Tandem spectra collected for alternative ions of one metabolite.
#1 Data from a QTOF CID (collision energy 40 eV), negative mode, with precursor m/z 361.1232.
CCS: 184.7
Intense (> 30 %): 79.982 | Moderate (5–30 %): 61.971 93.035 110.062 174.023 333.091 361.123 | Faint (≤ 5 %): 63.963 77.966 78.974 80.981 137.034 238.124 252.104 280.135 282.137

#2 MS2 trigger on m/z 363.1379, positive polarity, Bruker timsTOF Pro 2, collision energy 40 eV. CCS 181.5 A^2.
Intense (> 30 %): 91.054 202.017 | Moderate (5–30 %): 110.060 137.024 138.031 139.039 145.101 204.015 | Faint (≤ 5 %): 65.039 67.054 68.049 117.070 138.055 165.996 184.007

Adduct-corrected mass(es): 362.1305 from 361.1232 as [M-H]-, 362.1306 from 363.1379 as [M+H]+.
formula: C18H22N2O4S
fragments: from the [M+H]+ precursor, 202.017 C7H8NO4S+, 184.007 C7H6NO3S+, 145.101 C11H13+, 110.060 C6H8NO+, 91.054 C7H7+
smiles: c1ccccc1C1(CNC(=O)c2c(C)oc(C)c2S(N)(=O)=O)CCC1
